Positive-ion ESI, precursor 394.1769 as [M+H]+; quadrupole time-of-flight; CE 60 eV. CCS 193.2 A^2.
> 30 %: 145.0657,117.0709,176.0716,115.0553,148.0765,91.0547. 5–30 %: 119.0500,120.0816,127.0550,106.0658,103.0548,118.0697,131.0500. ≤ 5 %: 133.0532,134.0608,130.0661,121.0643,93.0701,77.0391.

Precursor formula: C22H24N3O4+. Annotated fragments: 176.0716 C10H10NO2+, 148.0765 C9H10NO+, 145.0657 C10H9O+, 120.0816 C8H10N+, 119.0500 C8H7O+, 117.0709 C9H9+, 115.0553 C9H7+, 91.0547 C7H7+. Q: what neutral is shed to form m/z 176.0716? C12H14N2O2. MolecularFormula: C22H23N3O4. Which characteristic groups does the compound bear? lactam, urea, benzene ring, furan. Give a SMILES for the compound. CC(NC(=O)N(C)C(C)c1cc2ccccc2o1)c1ccc2c(c1)NC(=O)CO2.
